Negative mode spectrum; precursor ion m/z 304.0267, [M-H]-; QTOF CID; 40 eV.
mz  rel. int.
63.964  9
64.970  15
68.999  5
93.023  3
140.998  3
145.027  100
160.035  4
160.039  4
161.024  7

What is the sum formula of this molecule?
C12H10F3NO3S
SMILES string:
O=S(=O)(NCc1ccco1)c1ccccc1C(F)(F)F
